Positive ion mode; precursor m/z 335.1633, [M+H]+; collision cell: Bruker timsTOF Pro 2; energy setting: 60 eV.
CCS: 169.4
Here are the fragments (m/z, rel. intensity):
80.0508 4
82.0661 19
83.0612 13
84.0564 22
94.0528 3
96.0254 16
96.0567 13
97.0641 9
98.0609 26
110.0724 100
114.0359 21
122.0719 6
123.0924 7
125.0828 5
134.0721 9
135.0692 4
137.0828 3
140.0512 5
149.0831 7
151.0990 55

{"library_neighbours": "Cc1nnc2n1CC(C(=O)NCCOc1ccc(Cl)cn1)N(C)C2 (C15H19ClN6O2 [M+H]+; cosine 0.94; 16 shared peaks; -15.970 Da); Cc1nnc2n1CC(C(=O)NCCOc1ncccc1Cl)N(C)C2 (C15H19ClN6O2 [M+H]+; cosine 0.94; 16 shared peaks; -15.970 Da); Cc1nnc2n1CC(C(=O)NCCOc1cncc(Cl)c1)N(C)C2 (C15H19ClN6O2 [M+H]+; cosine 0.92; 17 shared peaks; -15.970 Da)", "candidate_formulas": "C15H19FN6O2 (+2.0 ppm), C11H24F2N2O7 (+2.6 ppm), C22H22O3 (-2.6 ppm), C15H27O6P (+4.5 ppm); 48 CHNOPSFCl formulas within 10 ppm", "formula": "C15H19FN6O2", "fragments": "114.0359 C5H5FNO+; 98.0609 C5H8NO+; 96.0254 C5H3FN+; 84.0564 C3H6N3+; 82.0661 C5H8N+", "rdbe": "9", "smiles": "Cc1nnc2n1CC(C(=O)NCCOc1ncccc1F)N(C)C2"}
